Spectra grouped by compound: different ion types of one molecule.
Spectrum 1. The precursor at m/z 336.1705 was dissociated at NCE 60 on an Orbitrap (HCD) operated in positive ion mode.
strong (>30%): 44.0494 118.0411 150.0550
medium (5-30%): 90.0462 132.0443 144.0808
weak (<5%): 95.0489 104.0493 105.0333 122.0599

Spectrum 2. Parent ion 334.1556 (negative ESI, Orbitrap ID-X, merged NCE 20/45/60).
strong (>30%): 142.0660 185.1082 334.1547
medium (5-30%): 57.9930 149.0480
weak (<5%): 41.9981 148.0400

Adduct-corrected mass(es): 335.1632 from 336.1705 as [M+H]+; 335.1629 from 334.1556 as [M-H]-.
{"formula": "C20H21N3O2", "fragments": "from the [M+H]+ precursor, 150.0550 C8H8NO2+, 144.0808 C10H10N+, 132.0443 C8H6NO+, 118.0411 C8H6O+, 44.0494 C2H6N+", "class": "N-alkylindoles", "name": "Tubastatin A", "smiles": "CN1CCc2c(c3ccccc3n2Cc2ccc(C(=O)NO)cc2)C1"}
